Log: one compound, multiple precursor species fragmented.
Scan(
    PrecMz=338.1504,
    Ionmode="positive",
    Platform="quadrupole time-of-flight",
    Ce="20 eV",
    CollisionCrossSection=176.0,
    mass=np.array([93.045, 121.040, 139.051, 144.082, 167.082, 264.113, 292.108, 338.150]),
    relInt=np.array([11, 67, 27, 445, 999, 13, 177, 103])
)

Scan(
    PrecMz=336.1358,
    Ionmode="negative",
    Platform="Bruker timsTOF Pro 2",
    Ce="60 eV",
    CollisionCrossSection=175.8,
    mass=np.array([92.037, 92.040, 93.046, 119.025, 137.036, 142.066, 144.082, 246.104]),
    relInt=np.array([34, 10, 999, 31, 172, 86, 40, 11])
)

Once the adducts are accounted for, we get 337.1431 from 338.1504 as [M+H]+, 337.1431 from 336.1358 as [M-H]-.
Question: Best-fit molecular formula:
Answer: C19H19N3O3
Question: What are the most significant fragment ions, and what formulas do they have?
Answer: from the [M-H]- precursor, 144.082 C10H10N-; 142.066 C10H8N-; 137.036 C6H5N2O2-; 119.025 C6H3N2O-; 93.046 C5H5N2-
Question: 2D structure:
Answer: CCOC(=O)c1ncccc1NC(=O)Cc1c[nH]c2c(C)cccc12
